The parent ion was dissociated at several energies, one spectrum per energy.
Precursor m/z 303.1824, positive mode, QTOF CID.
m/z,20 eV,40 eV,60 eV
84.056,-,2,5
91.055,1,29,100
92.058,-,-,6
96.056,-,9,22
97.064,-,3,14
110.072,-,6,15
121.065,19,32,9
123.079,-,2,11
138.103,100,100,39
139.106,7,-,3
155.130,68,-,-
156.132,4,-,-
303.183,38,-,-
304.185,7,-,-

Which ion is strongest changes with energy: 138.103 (C7H12N3+) at the low end, 91.055 (C7H7+) at the high end.
{"adduct": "[M+H]+", "formula": "C16H22N4O2", "smiles": "COc1ccccc1CC(=O)NC(c1nnc(C)[nH]1)C(C)C"}
